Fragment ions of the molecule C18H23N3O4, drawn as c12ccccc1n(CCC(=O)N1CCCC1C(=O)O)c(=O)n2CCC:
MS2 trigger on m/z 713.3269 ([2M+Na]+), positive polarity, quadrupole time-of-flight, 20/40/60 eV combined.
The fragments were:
m/z;INTENSITY
368.1588;100
271.1058;16
231.1130;4
304.1070;3
